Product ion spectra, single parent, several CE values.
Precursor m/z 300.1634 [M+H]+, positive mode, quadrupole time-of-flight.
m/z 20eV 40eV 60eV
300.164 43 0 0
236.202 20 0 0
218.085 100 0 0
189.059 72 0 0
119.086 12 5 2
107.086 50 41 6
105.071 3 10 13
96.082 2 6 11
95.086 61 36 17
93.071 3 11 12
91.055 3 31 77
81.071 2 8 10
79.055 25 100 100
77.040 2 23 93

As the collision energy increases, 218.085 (C9H16NO3S+) gives way to 79.055 (C6H7+) as the dominant ion.
Question: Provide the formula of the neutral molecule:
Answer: C15H25NO3S
Question: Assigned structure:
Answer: CC1=C(C)CN(S(=O)(=O)CC2CCC3(CCC3)O2)CC1
